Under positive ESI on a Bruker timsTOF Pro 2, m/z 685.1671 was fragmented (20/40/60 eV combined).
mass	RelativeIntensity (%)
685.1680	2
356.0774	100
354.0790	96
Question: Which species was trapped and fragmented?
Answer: [2M+Na]+
Question: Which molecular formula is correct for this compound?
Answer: C13H22BrN3O2
Question: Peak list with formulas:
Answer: 354.0790 C13H22BrN3NaO2+
